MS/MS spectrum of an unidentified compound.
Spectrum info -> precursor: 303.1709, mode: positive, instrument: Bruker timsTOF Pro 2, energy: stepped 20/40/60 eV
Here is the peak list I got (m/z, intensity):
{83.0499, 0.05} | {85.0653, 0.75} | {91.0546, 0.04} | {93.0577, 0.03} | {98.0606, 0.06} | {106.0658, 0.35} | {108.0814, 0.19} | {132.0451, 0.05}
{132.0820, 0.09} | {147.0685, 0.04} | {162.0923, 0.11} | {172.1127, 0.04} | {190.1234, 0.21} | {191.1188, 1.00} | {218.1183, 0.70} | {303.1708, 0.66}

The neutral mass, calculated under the [M+H]+ assumption, is 303.1709 - 1.0073 = 302.1636 Da.
Entry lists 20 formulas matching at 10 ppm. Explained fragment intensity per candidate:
C10H22N8OS -0.3 ppm, 65%
C8H24FN6O3P +1.6 ppm, 79%
C17H22N2O3 +1.9 ppm, 100%
C11H23N6O2P +5.3 ppm, 99%
C10H19FN8O2 +7.0 ppm, 99%
Tie-break: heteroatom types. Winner C17H22N2O3 (+1.9 ppm, RDBE 8); runner-up C11H23N6O2P needs more element kinds.
Key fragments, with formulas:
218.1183 C13H16NO2+, loss of C4H7NO
191.1188 C11H15N2O+, loss of C6H8O2
190.1234 C12H16NO+, loss of C5H7NO2
162.0923 C10H12NO+, loss of C7H11NO2
132.0820 C9H10N+, loss of C8H13NO3
108.0814 C7H10N+, loss of C10H13NO3
106.0658 C7H8N+, loss of C10H15NO3
98.0606 C5H8NO+, loss of C12H15NO2
85.0653 C5H9O+, loss of C12H14N2O2
Assigned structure CC1(C(=O)Nc2cccc(CN3CCCC3=O)c2)CCCO1; molecular formula C17H22N2O3.
